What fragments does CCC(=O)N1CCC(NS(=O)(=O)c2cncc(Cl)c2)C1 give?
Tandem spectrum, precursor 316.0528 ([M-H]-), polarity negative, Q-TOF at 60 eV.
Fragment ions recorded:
m/e: 77.9654 86.0617 111.9958 127.0064 127.9898 139.0873 141.1034 190.9686
abundance: 181 255 1000 413 126 513 196 331
label: [NO2S-] [C4H8NO-] [C5H3ClN-] - - [C7H11N2O-] [C7H13N2O-] [C5H4ClN2O2S-]
